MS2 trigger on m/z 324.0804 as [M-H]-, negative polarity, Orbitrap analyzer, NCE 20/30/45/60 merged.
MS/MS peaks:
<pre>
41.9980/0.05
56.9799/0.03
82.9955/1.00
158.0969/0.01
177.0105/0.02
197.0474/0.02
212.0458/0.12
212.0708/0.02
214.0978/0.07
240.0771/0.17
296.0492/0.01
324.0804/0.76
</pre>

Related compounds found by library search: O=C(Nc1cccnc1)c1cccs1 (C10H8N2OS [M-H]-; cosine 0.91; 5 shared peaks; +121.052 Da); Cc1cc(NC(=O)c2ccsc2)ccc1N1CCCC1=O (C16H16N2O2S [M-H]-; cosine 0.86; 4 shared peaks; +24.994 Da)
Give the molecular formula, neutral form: C17H15N3O2S
Composition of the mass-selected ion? C17H14N3O2S-
What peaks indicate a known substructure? 41.9980 = cyanate
Please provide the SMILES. CCOc1ccc(-c2cccc(NC(=O)c3cccs3)c2)nn1
